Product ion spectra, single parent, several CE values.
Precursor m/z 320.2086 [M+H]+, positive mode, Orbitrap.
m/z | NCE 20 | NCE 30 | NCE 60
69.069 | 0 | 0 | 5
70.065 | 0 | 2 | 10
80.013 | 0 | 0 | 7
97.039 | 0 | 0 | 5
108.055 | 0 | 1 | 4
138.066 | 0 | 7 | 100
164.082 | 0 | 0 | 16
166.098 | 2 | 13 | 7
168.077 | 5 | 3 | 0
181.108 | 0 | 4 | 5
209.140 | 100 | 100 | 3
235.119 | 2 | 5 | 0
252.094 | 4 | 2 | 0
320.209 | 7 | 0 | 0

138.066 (C6H8N3O+) becomes the base peak at high energy, while 209.140 (C10H17N4O+) holds that role at low energy.
Annotate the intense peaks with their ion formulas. 209.140 C10H17N4O+, 166.098 C8H12N3O+, 164.082 C8H10N3O+, 138.066 C6H8N3O+
Write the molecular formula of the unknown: C16H25N5O2
Which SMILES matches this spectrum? CCOc1ccc(N2CCN(C(=O)NC3CCCC3)CC2)nn1
